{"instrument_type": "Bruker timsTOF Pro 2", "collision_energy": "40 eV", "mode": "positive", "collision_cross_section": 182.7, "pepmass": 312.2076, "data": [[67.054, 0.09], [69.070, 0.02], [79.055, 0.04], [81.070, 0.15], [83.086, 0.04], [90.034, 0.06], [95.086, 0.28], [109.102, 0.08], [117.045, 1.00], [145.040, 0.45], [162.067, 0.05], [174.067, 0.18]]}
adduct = [M+H]+
formula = C19H25N3O
fragments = 145.040 C8H5N2O+; 117.045 C7H5N2+; 95.086 C7H11+
smiles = Cc1nc(C(=O)N2CCCC2CC2CCCCC2)ccc1C#N
